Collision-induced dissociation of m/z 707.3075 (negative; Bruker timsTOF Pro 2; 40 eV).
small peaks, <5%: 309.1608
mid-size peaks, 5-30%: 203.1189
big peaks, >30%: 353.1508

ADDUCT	[2M-H]-
NEUTRAL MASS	354.1580
FORMULA	C20H22N2O4
FRAGMENTS	353.1508 C20H21N2O4-; 203.1189 C12H15N2O-
SMILES	CC(C(=O)NCc1ccc(C(=O)O)cc1)N1CCOc2ccccc2C1
NAME	4-{[2-(2,3,4,5-tetrahydro-1,4-benzoxazepin-4-yl)propanamido]methyl}benzoic acid
